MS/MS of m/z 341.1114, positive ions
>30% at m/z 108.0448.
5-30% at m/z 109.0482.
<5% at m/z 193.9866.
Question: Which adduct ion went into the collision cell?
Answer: [M+H]+
Question: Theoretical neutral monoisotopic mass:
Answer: 340.1035
Question: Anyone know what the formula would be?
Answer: C16H15F3N2O3
Question: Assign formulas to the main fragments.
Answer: 108.0448 C6H6NO+
Question: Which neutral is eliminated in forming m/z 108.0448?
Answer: C10H10F3NO2
Question: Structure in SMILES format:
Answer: COC(=O)C(c1cc(F)c(F)c(F)c1)N(C)C(=O)c1cccn1C
Question: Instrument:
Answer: Bruker timsTOF Pro 2
Question: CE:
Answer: 40 eV
Question: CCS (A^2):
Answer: 167.8
